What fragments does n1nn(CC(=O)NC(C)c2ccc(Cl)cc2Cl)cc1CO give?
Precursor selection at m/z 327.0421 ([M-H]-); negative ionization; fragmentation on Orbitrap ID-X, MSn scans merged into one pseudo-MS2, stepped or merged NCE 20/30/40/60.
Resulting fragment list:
40.019 7 C2H2N-
41.998 32 CNO-
66.034 19 C4H4N-
68.025 26 C2H2N3-
84.045 6 C4H6NO-
97.041 18 C4H5N2O-
98.036 18 C3H4N3O-
109.041 10 C5H5N2O-
112.051 8 C4H6N3O-
178.006 9 C9H5ClNO-
198.960 17
213.983 32 C9H6Cl2NO-
242.986 6
269.025 8
297.031 10 C12H11Cl2N4O-
327.042 100 C13H13Cl2N4O2-
